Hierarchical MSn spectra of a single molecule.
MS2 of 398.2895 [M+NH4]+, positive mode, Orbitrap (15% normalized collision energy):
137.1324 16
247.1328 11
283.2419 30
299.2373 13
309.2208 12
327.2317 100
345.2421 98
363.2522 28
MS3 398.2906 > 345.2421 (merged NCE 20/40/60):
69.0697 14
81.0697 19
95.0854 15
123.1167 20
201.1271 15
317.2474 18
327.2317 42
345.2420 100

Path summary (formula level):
C22H40NO5+ -(H7NO2)-> C22H33O3+
formula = C22H36O5
smiles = CCCCC(C)CC(O)C=CC1C(O)CC(=O)C1CCCCC=CC(=O)O
name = Limaprost
